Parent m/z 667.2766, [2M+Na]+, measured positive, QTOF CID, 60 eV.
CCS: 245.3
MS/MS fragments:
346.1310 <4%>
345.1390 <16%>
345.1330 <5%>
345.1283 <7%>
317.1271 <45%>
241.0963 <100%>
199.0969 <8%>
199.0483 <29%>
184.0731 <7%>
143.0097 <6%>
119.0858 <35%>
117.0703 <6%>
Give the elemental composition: C18H18N4O2
Label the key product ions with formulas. 184.0731 C10H11NNaO+; 119.0858 C9H11+; 117.0703 C9H9+
Predicted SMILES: Cc1ccccc1C(C)NC(=O)Cn1nnc2ccccc2c1=O
